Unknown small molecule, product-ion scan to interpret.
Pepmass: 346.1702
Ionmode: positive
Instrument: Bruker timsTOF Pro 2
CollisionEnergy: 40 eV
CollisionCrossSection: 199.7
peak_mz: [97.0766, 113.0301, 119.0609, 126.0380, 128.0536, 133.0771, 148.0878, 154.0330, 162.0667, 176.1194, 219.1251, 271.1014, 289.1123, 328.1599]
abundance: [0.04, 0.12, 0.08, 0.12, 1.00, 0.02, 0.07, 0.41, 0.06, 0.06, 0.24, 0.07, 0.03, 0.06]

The [M+H]+ assignment implies a neutral mass of 346.1702 - 1.0073 = 345.1629 Da.
Got 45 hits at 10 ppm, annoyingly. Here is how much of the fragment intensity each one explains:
C14H24FN5O2S -1.6 ppm, 91%
C17H23N5OS +1.7 ppm, 91%
C14H27N5OS2 -8.1 ppm, 91%
Although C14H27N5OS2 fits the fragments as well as C17H23N5OS does, the formula is C17H23N5OS (+1.7 ppm, RDBE 9).
Explaining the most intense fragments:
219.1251 C11H15N4O+, loss of C6H9NS
154.0330 C7H8NOS+, loss of C10H16N4
128.0536 C6H10NS+, loss of C11H14N4O
126.0380 C6H8NS+, loss of C11H16N4O
113.0301 C5H7NS+, loss of C12H17N4O
Cleaved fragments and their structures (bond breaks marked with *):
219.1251 *C(=O)Nc1ccc(N2CCN(C)CC2)cn1
154.0330 *C(=O)c1sc(CC)nc1C
128.0536 *c1sc(CC)nc1C
126.0380 *c1sc(CC)nc1C
The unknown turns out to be 2-ethyl-4-methyl-N-[5-(4-methylpiperazin-1-yl)pyridin-2-yl]-1,3-thiazole-5-carboxamide; its formula is C17H23N5OS and its SMILES is CCc1nc(C)c(C(=O)Nc2ccc(N3CCN(C)CC3)cn2)s1.
